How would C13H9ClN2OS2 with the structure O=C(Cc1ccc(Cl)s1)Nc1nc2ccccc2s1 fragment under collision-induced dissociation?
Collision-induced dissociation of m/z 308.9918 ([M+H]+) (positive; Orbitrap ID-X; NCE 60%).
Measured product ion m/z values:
TALL (30-100%): 130.971 / 151.032 | MEDIUM (5-30%): 124.021 / 177.011 | SHORT (0-5%): 92.049 / 109.010 / 150.000
